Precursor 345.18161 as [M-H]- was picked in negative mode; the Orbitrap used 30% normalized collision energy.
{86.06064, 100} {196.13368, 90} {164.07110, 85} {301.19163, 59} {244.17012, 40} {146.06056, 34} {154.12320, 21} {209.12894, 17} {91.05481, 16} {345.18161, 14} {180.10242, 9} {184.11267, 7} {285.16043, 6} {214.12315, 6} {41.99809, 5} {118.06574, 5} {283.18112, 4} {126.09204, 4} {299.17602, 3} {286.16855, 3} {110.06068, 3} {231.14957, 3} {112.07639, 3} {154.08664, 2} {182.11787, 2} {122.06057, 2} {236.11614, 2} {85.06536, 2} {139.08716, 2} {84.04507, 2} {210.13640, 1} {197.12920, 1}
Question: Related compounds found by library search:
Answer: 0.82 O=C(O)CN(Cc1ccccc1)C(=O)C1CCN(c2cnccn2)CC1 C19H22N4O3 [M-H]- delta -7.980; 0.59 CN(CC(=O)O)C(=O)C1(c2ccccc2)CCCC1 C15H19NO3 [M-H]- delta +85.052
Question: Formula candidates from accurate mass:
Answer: C9H24F2N8O4 (+0.1 ppm), C19H26N2O4 (-1.1 ppm), C20H27FN2S (+2.9 ppm); 22 CHNOPSFCl formulas within 5 ppm
Question: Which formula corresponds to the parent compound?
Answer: C19H26N2O4
Question: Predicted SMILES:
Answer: O=C(O)CN(Cc1ccccc1)C(=O)C1CCN(C(=O)C(C)C)CC1
